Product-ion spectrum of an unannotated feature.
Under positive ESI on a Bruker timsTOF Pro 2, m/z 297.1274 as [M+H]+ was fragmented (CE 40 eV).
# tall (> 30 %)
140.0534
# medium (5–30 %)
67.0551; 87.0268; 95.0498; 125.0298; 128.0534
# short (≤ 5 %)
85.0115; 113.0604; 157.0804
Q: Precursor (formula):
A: C14H21N2O3S+
Q: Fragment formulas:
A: 140.0534 C7H10NS+; 128.0534 C6H10NS+; 67.0551 C5H7+
Q: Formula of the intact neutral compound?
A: C14H20N2O3S
Q: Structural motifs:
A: carboxylic acid, amide, thiazole
Q: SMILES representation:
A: CCc1cnc(CCNC(=O)C2CCC(C(=O)O)C2)s1
